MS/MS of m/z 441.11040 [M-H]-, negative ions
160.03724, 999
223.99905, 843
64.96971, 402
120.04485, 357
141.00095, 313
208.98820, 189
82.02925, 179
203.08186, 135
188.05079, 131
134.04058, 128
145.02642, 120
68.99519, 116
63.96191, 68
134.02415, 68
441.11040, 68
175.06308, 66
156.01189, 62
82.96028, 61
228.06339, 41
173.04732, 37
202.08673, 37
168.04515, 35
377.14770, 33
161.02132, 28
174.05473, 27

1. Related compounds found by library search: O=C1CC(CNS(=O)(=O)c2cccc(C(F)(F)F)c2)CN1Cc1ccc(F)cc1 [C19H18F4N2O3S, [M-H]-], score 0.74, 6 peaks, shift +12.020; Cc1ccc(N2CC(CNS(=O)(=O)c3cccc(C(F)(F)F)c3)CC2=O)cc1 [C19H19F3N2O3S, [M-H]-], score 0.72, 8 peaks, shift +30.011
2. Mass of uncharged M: 442.1174
3. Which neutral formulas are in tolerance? C20H21F3N2O4S (+0.6 ppm), C18H24ClN4O5P (+0.9 ppm), C17H25ClF6O2S (+2.0 ppm), C17H28ClFN2O4S2 (+3.1 ppm), C21H24ClFO7 (-4.0 ppm); 158 CHNOPSFCl formulas within 5 ppm
4. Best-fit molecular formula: C20H21F3N2O4S
5. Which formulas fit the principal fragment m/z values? 203.08186 C11H11N2O2-; 145.02642 C7H4F3-; 134.02415 C7H4NO2-; 120.04485 C7H6NO-; 82.02925 C4H4NO-; 68.99519 CF3-; 64.96971 HO2S-; 63.96191 O2S-
6. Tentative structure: CCOc1ccc(N2CC(CNS(=O)(=O)c3ccccc3C(F)(F)F)CC2=O)cc1
7. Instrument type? Orbitrap ID-X
8. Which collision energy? NCE 45%
